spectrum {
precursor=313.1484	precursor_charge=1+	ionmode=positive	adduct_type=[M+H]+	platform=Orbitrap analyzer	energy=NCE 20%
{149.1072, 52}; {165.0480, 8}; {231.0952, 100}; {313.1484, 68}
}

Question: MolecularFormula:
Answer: C17H20N4S
Question: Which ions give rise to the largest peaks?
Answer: 231.0952 C13H15N2S+, 165.0480 C8H9N2S+, 149.1072 C9H13N2+
Question: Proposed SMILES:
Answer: Cc1cccc2sc(N3CCCCC3c3cnn(C)c3)nc12
